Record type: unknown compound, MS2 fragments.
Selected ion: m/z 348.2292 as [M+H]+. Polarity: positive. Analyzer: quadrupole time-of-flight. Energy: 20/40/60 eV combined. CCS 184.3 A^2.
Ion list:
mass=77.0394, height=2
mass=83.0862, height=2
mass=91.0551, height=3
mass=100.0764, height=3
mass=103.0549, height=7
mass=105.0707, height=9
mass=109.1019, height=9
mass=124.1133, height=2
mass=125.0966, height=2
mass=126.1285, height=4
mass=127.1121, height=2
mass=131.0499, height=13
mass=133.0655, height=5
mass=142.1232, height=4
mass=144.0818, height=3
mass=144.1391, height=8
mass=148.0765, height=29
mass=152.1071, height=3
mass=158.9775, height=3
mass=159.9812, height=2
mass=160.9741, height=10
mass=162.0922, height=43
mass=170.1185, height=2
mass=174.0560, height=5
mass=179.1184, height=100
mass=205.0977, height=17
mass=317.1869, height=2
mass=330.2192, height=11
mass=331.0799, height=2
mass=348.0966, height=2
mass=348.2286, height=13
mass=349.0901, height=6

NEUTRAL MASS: 347.2209
FRAGMENTS: 330.2192 C19H28N3O2+; 205.0977 C11H13N2O2+; 179.1184 C10H15N2O+; 162.0922 C10H12NO+; 148.0765 C9H10NO+; 131.0499 C9H7O+; 109.1019 C8H13+; 105.0707 C8H9+
FORMULA: C19H29N3O3
RDBE: 7
SMILES: CNC(=O)c1cccc(CCNC(=O)NCC2CC(C)OC(C)C2)c1
